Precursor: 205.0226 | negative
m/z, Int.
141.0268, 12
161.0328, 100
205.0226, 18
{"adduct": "[M-H]-", "neutral_mass": "206.0303", "candidate_formulas": "C12H8ClF (+0.1 ppm), C7H5F3N2O2 (-2.1 ppm), C8H9F2O2P (-4.6 ppm); 5 CHNOPSFCl formulas within 5 ppm", "formula": "C7H5F3N2O2", "fragments": "161.0328 C6H4F3N2-, 141.0268 C6H3F2N2-", "rdbe": "5", "smiles": "OC(=O)c1nc(C(F)(F)F)ccc1N", "instrument": "Orbitrap ID-X", "collision_energy": "NCE 20%"}
